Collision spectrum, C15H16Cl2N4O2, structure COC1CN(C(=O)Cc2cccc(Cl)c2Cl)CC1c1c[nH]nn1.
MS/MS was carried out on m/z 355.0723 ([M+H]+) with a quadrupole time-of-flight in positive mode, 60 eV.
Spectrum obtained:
158.977 Th, 100; 123.000 Th, 18; 80.050 Th, 15; 92.050 Th, 9; 82.065 Th, 7; 124.008 Th, 6; 137.083 Th, 6; 89.039 Th, 4; 99.001 Th, 3; 97.053 Th, 3; 132.962 Th, 3.
Ion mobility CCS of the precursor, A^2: 177.8
